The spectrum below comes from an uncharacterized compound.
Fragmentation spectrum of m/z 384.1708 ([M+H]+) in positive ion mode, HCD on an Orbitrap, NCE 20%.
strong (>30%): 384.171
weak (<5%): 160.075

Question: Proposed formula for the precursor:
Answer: C24H22N3O2+
Question: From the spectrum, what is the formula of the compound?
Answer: C24H21N3O2
Question: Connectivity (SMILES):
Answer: Cc1cc(NC(=O)c2cccn(Cc3ccccc3C)c2=O)c2ccccc2n1
